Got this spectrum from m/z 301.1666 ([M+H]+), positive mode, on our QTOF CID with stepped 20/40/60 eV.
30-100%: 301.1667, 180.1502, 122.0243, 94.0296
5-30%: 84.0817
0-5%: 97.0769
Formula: C16H20N4O2. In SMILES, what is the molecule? CCn1cc(C2CCN(C(=O)c3cccnc3O)CC2)cn1.
